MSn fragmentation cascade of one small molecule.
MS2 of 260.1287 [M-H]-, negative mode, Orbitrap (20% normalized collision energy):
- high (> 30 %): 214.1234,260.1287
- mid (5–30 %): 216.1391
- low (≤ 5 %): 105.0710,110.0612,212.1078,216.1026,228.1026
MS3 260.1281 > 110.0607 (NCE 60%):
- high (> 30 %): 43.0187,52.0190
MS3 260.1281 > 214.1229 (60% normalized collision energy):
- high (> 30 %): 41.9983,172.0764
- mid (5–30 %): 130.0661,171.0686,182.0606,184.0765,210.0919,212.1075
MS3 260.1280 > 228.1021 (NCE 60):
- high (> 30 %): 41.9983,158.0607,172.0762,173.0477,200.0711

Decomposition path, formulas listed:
C15H18NO3- -(C9H10O2)-> C6H8NO-
C15H18NO3- -(CH2O2)-> C14H16NO-
C15H18NO3- -(CH4O)-> C14H14NO2-
formula: C15H19NO3
name: 1-(3,5-DIMETHYLBENZOYL)PIPERIDINE-2-CARBOXYLIC ACID
smiles: Cc1cc(C)cc(C(=O)N2CCCCC2C(=O)O)c1
